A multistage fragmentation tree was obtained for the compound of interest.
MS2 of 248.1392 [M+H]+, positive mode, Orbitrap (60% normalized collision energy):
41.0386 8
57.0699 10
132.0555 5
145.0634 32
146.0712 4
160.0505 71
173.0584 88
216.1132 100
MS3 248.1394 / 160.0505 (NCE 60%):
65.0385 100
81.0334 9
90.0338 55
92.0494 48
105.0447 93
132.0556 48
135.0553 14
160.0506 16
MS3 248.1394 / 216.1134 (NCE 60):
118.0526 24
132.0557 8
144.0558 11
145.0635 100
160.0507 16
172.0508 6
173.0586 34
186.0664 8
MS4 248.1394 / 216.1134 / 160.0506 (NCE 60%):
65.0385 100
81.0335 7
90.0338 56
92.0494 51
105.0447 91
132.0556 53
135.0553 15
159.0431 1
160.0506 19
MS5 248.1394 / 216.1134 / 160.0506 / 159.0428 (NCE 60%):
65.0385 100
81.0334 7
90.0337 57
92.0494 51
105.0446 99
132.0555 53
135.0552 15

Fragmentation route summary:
C13H18N3O2+, minus C5H12O gives C8H6N3O+
C13H18N3O2+, minus CH4O gives C12H14N3O+, minus C4H8 gives C8H6N3O+, minus H gives C8H5N3O+
{"formula": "C13H17N3O2", "class": "2-benzimidazolylcarbamic acid esters", "smiles": "CCCCc1ccc2nc(NC(=O)OC)[nH]c2c1", "name": "Parbendazole"}
